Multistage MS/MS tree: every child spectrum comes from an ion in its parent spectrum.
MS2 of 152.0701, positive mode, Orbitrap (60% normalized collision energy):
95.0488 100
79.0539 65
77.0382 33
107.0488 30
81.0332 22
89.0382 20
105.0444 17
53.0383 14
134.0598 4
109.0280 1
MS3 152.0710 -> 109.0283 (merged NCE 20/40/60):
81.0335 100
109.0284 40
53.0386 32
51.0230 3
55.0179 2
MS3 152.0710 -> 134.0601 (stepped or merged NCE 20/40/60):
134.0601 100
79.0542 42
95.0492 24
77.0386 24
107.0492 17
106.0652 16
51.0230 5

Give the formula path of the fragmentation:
C8H10NO2+ -(C2H5N)-> C6H5O2+
C8H10NO2+ -(H2O)-> C8H8NO+
Adduct	[M+H-H2O]+
Formula	C8H11NO3
Class	Phenols / Benzenediols
Smiles	NCC(O)c1ccc(O)c(O)c1
Name	norepinephrine
Reported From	Vicia faba, Portulaca oleracea, Homo sapiens, among others
